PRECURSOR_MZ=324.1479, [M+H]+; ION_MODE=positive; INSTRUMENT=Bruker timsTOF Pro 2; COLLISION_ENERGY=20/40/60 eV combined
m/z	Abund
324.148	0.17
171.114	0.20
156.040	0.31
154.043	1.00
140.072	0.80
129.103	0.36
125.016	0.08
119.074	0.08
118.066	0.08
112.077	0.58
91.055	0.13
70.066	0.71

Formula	C16H22ClN3O2
Smiles	CNC(=O)C1CCCN1C(=O)CCNc1ccc(C)c(Cl)c1
